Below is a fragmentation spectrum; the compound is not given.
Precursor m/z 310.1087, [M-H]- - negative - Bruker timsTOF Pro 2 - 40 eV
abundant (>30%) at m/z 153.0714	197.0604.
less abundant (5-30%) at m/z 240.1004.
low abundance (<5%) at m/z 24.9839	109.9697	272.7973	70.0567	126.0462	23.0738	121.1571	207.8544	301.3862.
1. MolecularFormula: C18H17NO4
2. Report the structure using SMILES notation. O=C(O)C1CN(C(=O)c2ccc(-c3ccccc3)cc2)CCO1
